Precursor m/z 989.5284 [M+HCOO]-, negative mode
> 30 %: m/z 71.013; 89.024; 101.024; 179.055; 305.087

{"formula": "C48H80O18", "smiles": "CC1OC(OC2C(COC3OC(CO)C(O)C(O)C3O)OC(OC3CCC4(C)C(CCC5(C)C4CC=C4C6CC(C)(C)CCC6(CO)C(O)CC45C)C3(C)CO)C(O)C2O)C(O)C(O)C1O", "name": "Nepasaikosaponin k", "instrument": "Orbitrap ID-X", "collision_energy": "30% (normalized)"}
